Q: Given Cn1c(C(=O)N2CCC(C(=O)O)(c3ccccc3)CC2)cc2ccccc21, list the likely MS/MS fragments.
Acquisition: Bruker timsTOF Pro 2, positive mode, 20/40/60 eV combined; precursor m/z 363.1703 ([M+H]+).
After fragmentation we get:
mz = [89.0390, 117.0706, 128.0628, 130.0666, 131.0828, 143.0863, 158.0608, 160.1128, 186.0922, 204.1023, 232.0972, 363.1703];
intensity = [30, 8, 12, 15, 9, 12, 100, 9, 6, 14, 35, 16];
label = ["C7H5+", "C9H9+", "C10H8+", "C9H8N+", "", "C11H11+", "C10H8NO+", "C11H14N+", "C12H12NO+", "C12H14NO2+", "C13H14NO3+", "C22H23N2O3+"]
